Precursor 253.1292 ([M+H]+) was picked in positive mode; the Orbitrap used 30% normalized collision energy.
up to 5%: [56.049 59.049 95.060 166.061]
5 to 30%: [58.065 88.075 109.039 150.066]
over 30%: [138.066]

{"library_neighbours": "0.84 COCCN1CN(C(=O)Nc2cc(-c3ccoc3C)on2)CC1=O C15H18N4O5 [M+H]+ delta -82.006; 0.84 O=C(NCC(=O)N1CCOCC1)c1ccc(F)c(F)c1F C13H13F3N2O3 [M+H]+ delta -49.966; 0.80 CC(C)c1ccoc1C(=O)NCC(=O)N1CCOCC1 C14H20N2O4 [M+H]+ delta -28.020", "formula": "C11H16N4O3", "fragments": "138.066 C6H8N3O+, 109.039 C5H5N2O+, 88.075 C4H10NO+", "name": "3-(2-methoxyethyl)-1-(1-methyl-1H-pyrazole-5-carbonyl)imidazolidin-4-one", "smiles": "COCCN1CN(C(=O)c2ccnn2C)CC1=O"}
